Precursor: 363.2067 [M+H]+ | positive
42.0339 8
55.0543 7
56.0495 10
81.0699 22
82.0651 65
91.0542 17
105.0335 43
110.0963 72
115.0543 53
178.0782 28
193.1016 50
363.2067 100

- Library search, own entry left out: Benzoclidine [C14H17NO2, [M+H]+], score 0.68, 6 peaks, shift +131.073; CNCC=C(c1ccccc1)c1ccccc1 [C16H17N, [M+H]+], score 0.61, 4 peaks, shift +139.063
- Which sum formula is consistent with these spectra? C23H26N2O2
- Structure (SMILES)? O=C(OC1CN2CCC1CC2)N1CCc2ccccc2C1c1ccccc1
- Structure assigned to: Solifenacin
- Instrument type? Orbitrap ID-X
- Which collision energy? merged NCE 15/20/45/60
